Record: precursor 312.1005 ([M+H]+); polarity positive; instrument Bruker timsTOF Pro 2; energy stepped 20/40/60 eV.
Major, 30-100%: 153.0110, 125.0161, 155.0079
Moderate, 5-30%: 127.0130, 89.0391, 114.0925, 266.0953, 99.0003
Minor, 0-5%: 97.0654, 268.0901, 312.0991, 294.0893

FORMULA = C15H18ClNO4
SMILES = Cc1cc(C(=O)NC(C(=O)O)C2CCOCC2)ccc1Cl
